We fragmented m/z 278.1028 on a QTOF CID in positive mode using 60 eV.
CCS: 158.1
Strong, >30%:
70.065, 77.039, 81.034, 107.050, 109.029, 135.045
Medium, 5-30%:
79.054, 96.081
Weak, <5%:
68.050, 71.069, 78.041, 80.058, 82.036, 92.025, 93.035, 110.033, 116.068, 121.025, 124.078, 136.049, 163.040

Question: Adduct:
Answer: [M+H]+
Question: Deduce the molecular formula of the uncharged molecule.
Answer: C14H15NO5
Question: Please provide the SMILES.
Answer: O=C(O)C1CCCN1C(=O)C1COc2ccccc2O1
